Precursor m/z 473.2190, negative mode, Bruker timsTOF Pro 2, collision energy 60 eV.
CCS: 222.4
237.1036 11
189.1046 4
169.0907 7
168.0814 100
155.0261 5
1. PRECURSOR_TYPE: [M+HCOO]-
2. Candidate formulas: C26H28N4O2 (-1.0 ppm), C23H34F2O3S (+2.6 ppm), C22H37Cl2F3 (-3.8 ppm), C20H33ClN4O4 (+4.1 ppm); 106 CHNOPSFCl formulas within 10 ppm
3. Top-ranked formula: C26H28N4O2
4. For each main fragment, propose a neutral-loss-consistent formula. 237.1036 C15H13N2O-, 169.0907 C12H11N-, 168.0814 C12H10N-
5. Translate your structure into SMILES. Cc1nc(-c2ccccc2)ccc1C(=O)N1CCN(CC(=O)NCc2ccccc2)CC1
